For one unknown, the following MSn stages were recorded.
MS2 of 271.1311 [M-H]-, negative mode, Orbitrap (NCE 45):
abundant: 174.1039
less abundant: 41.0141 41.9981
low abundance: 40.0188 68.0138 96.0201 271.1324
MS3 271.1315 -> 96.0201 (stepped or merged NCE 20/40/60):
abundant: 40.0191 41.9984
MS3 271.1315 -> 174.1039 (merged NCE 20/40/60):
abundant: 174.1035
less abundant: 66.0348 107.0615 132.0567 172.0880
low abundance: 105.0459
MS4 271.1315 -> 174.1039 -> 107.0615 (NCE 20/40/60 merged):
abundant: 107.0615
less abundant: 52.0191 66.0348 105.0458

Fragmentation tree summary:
C13H15N6O- -(C10H13N3)-> C3H2N3O-
C13H15N6O- -(C3H3N3O)-> C10H12N3-
Formula: C13H16N6O
Smiles: O=c1[nH]nc(CNc2nc(C3CC3)nc3c2CCC3)[nH]1
